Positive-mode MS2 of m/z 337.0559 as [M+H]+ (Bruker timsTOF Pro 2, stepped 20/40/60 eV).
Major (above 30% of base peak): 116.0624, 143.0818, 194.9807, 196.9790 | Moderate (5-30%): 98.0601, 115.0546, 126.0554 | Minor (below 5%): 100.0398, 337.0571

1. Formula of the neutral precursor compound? C15H17BrN2O2
2. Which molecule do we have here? N-(4-bromo-2,3-dihydro-1H-inden-1-yl)-1-methyl-5-oxopyrrolidine-3-carboxamide
3. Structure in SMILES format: CN1CC(C(=O)NC2CCc3c(Br)cccc32)CC1=O
